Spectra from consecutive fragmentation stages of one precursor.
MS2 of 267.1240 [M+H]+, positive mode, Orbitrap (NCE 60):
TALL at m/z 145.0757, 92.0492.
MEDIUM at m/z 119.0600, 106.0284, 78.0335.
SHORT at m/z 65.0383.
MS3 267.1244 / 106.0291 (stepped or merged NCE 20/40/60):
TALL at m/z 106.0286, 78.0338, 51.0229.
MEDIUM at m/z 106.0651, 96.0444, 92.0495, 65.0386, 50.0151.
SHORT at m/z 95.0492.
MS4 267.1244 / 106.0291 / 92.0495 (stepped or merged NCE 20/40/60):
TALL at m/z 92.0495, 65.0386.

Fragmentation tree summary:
C15H15N4O+, minus C9H11N3 gives C6H4NO+
Which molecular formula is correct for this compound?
C15H14N4O
Compound:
N-[1-(1H-benzimidazol-2-yl)ethyl]pyridine-3-carboxamide
Can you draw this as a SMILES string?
CC(NC(=O)c1cccnc1)c1nc2ccccc2[nH]1
